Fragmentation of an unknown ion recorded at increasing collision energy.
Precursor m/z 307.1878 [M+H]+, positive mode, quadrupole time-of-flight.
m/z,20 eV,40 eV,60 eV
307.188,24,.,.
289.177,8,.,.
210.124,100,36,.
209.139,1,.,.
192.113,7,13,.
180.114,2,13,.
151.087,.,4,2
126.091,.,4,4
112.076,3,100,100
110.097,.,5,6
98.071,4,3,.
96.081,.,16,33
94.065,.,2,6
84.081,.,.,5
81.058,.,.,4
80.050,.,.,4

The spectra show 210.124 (C10H16N3O2+) as the strongest signal at low energy, with 112.076 (C6H10NO+) taking its place at high energy.
Assign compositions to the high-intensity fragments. 210.124 C10H16N3O2+, 192.113 C10H14N3O+, 180.114 C9H14N3O+, 112.076 C6H10NO+, 96.081 C6H10N+. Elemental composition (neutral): C14H22N6O2. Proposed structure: CCn1ncnc1CN1CCCC(O)(Cc2nc(C)no2)C1.
